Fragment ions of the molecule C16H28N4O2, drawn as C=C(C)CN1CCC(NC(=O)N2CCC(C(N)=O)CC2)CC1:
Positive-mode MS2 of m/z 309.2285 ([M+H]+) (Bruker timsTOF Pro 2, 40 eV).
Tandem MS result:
strong (>30%): 125.0713 181.1342
medium (5-30%): 82.0658 84.0814 112.0761 136.1127 138.1282
weak (<5%): 110.0602 127.0869 129.1028
CCS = 172.9
